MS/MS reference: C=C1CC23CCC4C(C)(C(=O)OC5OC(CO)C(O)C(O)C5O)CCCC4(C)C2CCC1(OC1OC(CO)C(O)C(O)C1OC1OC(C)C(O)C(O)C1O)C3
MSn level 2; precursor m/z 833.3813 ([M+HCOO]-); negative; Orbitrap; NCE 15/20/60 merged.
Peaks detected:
Major (above 30% of base peak) | 317.2111 [C20H29O3-],479.2645 [C26H39O8-],625.3216 [C32H49O12-]
Moderate (5-30%) | 59.0132 [C2H3O2-]
